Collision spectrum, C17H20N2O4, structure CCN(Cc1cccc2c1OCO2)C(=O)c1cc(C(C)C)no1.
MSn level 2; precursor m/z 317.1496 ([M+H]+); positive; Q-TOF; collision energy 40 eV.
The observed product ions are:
77.0388 108 C6H5+
79.0545 89 C6H7+
105.0340 51 C7H5O+
135.0448 999 C8H7O2+
138.0558 39 C7H8NO2+
CCS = 174.3
